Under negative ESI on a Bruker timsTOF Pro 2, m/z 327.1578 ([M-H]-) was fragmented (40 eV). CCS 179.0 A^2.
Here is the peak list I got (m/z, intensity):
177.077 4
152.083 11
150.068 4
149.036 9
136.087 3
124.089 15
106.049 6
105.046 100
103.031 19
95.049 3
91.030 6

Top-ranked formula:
C16H20N6O2
Molecular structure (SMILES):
N1(C(=O)c2cc(C#N)cn2C)CCOC(c2nc(CCC)n[nH]2)C1
What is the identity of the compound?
1-methyl-5-[2-(3-propyl-1H-1,2,4-triazol-5-yl)morpholine-4-carbonyl]-1H-pyrrole-3-carbonitrile
